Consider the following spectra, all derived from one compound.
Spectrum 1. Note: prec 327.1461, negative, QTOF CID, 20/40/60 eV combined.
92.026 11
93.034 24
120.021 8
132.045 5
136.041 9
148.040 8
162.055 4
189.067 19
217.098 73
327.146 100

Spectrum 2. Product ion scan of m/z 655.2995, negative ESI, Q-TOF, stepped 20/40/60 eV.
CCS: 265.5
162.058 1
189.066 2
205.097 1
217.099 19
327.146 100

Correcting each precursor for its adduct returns 328.1534 from 327.1461 as [M-H]-; 328.1534 from 655.2995 as [2M-H]-.
What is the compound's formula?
C17H20N4O3
For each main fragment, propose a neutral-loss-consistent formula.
from the [2M-H]- precursor, 327.146 C17H19N4O3-, 217.099 C12H13N2O2-
Resolved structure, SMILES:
O=C(c1ccc(O)cc1)N1CCN(Cc2nc(C3CC3)no2)CC1
